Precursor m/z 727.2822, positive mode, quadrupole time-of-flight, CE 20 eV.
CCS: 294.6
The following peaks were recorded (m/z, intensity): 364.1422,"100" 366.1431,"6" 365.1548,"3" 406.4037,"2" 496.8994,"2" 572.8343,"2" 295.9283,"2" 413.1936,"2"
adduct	[2M+H]+
formula	C16H21N5O3S
